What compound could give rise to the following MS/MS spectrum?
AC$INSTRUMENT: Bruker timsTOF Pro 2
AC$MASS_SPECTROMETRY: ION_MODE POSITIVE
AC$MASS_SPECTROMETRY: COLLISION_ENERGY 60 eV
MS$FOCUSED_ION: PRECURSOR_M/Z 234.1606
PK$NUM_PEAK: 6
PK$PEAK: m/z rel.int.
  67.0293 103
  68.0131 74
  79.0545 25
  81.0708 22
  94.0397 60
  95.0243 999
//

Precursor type [M+H-H2O]+; M(neutral) = 234.1606 + 17.0033 = 251.1639 Da.
Q: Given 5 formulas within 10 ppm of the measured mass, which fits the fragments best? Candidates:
C13H21N3O2 +2.0 ppm, 100%
C10H22FN3O3 -2.5 ppm, 2%
C11H26NO3P -4.5 ppm, 92%
C12H26ClNO2 -5.2 ppm, 78%
The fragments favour C13H21N3O2 (+2.0 ppm; RDBE 5).
Top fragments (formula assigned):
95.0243 C4H3N2O+, loss of C9H17N
94.0397 C4H4N3+, loss of C9H16O
68.0131 C3H2NO+, loss of C10H18N2
67.0293 C3H3N2+, loss of C10H17NO
Substructures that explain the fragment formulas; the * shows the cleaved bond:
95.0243 *C(=O)c1cn(*)cn1
67.0293 *c1cn(*)cn1
The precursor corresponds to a C13H21N3O2 species with structure CC(C)n1cnc(C(=O)NCC2CCCC2O)c1.
This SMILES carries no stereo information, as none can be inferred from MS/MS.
